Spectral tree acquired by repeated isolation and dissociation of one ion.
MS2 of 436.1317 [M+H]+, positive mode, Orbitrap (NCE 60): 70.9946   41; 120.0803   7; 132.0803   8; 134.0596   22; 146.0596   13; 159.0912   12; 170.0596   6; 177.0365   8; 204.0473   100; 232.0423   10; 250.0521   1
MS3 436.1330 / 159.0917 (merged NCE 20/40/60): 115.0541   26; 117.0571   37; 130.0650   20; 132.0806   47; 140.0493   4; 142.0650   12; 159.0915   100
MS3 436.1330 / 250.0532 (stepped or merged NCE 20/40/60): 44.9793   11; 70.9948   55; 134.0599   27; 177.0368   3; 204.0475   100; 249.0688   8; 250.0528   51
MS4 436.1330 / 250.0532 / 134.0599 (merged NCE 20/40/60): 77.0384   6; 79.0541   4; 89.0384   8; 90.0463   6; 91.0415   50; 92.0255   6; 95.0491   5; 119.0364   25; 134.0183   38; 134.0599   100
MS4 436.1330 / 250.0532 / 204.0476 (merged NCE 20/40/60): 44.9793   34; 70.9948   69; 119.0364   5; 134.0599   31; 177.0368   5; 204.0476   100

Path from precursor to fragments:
C23H22N3O4S+, minus C13H11NO4S gives C10H11N2+
Formula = C23H21N3O4S
Smiles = c1ccc2[nH]cc(CC(NC(=O)Cc3csc(-c4ccc(OC)cc4)n3)C(=O)O)c2c1
